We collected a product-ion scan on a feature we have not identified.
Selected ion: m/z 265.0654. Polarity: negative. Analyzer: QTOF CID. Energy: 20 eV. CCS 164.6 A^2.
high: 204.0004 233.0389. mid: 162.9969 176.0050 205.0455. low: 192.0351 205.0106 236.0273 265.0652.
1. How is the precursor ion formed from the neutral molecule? [M-H]-
2. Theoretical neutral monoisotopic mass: 266.0725
3. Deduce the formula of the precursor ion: C12H13N2O3S-
4. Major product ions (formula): 233.0389 C11H9N2O2S-, 204.0004 C9H4N2O2S-, 162.9969 C7H3N2OS-
5. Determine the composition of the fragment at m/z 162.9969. C7H3N2OS-
6. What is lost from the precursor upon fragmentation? CH4O (methanol) to 233.0389
7. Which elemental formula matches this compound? C12H14N2O3S
8. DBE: 7
9. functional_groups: ester; methoxy; thioether; benzene ring; imidazole
10. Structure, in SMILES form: C(=O)(CSc1nc2cc(OCC)ccc2[nH]1)OC
11. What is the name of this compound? methyl 2-[(5-ethoxy-1H-1,3-benzodiazol-2-yl)sulfanyl]acetate
